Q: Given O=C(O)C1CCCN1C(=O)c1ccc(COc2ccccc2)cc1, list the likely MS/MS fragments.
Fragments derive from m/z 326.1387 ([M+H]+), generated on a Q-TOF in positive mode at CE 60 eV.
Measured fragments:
118.042 (32, C8H6O+), 90.047 (100, C7H6+), 89.039 (31, C7H5+)
